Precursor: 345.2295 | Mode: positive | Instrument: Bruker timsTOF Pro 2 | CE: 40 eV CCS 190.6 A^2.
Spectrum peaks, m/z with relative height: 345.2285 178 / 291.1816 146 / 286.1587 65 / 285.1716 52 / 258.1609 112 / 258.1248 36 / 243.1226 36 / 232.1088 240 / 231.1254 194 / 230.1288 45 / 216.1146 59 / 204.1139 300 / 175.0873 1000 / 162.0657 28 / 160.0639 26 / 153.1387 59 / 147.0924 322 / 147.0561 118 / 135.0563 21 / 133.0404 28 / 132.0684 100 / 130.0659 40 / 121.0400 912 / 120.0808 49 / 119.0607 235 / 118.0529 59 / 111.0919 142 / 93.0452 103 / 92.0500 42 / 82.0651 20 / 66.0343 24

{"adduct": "[M+H]+", "formula": "C19H28N4O2", "smiles": "CC(C)NC(=O)C1CCCN(C(=O)c2ccnc(NC3CCC3)c2)C1"}
